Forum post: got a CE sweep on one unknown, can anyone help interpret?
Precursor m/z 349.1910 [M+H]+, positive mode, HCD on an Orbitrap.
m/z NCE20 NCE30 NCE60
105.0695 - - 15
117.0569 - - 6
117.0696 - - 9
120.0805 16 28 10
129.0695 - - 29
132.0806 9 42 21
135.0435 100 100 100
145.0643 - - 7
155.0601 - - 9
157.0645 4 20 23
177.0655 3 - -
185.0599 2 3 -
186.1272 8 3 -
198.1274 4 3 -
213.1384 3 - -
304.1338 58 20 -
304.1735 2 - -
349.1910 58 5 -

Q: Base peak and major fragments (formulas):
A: 304.1338 C20H18NO2+; 135.0435 C8H7O2+; 132.0806 C9H10N+; 120.0805 C8H10N+
Q: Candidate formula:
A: C22H24N2O2
Q: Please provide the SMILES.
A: O(C)c1ccc(C(=O)N2CCc3cn(CCC)c4cccc(c34)C2)cc1
